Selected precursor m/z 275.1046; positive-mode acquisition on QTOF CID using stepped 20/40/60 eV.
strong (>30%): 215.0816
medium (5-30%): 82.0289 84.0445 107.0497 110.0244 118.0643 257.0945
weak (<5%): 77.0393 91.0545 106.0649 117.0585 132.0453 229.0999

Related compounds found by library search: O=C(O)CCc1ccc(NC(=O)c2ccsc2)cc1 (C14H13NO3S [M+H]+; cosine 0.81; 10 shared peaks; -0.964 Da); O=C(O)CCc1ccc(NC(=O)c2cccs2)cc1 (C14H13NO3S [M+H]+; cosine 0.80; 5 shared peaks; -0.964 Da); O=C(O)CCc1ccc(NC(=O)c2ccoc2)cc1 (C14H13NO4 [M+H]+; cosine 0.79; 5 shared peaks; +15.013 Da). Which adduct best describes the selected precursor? [M+H]+. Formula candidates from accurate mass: C9H20FO6P (-3.0 ppm), C9H17F3N2O2S (+3.8 ppm), C14H15ClN4 (-4.4 ppm), C14H14N2O4 (+7.2 ppm); 32 CHNOPSFCl formulas within 10 ppm. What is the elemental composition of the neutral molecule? C14H14N2O4. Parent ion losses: C2H4O2 (acetic acid) to 215.0816. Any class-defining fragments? 91.0545 = benzyl/tropylium, 77.0393 = phenyl. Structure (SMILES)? c1c(C)noc1C(=O)Nc1ccc(CCC(=O)O)cc1. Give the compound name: 3-[4-(3-methyl-1,2-oxazole-5-amido)phenyl]propanoic acid.
